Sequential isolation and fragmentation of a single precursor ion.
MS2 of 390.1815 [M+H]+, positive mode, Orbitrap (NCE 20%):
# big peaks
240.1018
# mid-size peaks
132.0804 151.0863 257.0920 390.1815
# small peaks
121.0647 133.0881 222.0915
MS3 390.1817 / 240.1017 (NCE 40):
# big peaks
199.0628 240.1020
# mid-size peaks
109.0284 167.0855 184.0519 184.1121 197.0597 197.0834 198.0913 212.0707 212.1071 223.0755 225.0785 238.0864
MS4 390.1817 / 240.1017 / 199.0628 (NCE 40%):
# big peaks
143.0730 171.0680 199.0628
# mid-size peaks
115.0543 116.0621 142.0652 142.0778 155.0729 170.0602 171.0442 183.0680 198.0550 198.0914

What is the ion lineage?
C23H24N3O3+, minus C8H10N2O gives C15H14NO2+, minus C3H5 gives C12H9NO2+
Suggest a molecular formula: C23H23N3O3
Structure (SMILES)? CC(=O)Nc1ccc(NC(=O)c2ccoc2CN2c3ccccc3CC2C)cc1
